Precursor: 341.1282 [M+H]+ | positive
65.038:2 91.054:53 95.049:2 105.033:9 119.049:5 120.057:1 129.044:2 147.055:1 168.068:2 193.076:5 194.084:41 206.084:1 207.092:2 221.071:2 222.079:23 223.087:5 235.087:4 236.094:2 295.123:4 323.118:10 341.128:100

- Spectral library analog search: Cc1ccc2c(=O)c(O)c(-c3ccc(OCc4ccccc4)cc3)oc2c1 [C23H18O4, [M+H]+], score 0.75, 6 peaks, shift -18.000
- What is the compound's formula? C22H16N2O2
- SMILES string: c1ccccc1C(=O)COc1cccc(-c2cnc3ccccc3n2)c1
- Which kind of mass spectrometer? Orbitrap ID-X
- CE: merged NCE 20/45/60
